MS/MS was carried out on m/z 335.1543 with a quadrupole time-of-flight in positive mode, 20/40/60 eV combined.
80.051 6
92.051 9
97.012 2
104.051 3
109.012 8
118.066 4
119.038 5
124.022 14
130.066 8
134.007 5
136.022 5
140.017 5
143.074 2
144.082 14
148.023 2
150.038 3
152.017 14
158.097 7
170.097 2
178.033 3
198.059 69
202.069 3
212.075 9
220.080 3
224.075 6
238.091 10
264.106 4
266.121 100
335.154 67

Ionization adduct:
[M+H]+
Molecular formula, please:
C16H22N4O2S
Give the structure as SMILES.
CCS(=O)(=O)c1ccccc1N1CCC(Cn2ccnn2)CC1
